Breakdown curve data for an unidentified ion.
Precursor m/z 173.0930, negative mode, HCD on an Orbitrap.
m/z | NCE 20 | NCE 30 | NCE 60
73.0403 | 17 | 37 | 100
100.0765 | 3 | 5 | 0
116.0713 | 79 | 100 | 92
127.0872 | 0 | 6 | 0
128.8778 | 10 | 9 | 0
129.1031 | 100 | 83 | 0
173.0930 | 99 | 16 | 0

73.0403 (C2H5N2O-) becomes the base peak at high energy, while 129.1031 (C6H13N2O-) holds that role at low energy.
1. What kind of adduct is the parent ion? [M-H]-
2. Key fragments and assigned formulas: 129.1031 C6H13N2O-, 116.0713 C5H10NO2-, 73.0403 C2H5N2O-
3. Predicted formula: C7H14N2O3
4. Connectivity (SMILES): CC(C)C(NC(=O)CN)C(=O)O
5. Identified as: Glycyl-L-valine
